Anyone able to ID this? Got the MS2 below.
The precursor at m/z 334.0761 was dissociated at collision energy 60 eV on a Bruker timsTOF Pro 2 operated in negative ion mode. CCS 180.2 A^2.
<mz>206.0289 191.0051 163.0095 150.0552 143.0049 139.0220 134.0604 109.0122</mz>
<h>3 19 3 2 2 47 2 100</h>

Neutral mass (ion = [M-H]-): 334.0761 + 1.0073 = 335.0834 Da.
Accurate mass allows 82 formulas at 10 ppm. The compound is C16H17NO5S (+1.9 ppm, 9 rings plus double bonds).
Explained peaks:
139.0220 C7H7OS-, loss of C9H9NO4
109.0122 C6H5S-, loss of C10H11NO5
Fragment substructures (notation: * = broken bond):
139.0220 *c1cc2c(s1)CCOC2
Result: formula C16H17NO5S, SMILES Cc1oc(CN(C)C(=O)c2cc3c(s2)CCOC3)cc1C(=O)O
